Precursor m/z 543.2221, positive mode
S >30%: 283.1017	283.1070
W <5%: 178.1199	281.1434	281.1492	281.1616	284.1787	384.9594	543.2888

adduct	[2M+Na]+
neutral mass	260.1161
formula	C14H16N2O3
instrument	Bruker timsTOF Pro 2
collision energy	40 eV
ccs	221.1
